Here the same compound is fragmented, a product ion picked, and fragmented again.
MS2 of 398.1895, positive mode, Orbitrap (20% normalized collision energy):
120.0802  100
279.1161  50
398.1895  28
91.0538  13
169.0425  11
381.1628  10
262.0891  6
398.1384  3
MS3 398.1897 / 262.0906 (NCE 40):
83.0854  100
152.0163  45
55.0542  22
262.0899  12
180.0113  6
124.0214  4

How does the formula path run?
C22H28N3O2S+, minus C8H12N2 gives C14H16NO2S+
ADDUCT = [M+H]+
FORMULA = C22H27N3O2S
SMILES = NC(=O)c1c(NC(=O)C2CCCCC2)sc2c1CCN(Cc1ccccc1)C2
